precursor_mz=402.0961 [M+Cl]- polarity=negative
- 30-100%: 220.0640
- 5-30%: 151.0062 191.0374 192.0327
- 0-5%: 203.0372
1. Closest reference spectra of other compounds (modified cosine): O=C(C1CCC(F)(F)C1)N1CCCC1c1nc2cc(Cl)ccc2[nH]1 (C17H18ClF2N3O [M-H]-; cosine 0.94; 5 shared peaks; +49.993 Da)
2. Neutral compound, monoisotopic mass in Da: 367.1263
3. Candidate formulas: C18H20ClF2N3O (+1.1 ppm), C13H25F4NO2S2 (+1.1 ppm), C10H18FN7O7 (+4.2 ppm); 46 CHNOPSFCl formulas within 5 ppm
4. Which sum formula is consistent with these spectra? C18H20ClF2N3O
5. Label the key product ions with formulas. 220.0640 C11H11ClN3-, 191.0374 C10H8ClN2-, 151.0062 C7H4ClN2-
6. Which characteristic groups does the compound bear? amide, benzene ring, pyrrolidine, imidazole, aryl chloride
7. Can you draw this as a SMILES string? O=C(C1CCC(F)(F)CC1)N1CCCC1c1nc2ccc(Cl)cc2[nH]1
8. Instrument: Orbitrap ID-X
9. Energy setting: NCE 60%
